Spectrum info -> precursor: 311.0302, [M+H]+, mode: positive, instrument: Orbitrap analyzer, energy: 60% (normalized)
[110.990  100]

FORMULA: C16H10N2OS2
FRAGMENTS: 110.990 C5H3OS+
SMILES: c12ccccc1c1nc(NC(=O)c3cccs3)sc1cc2
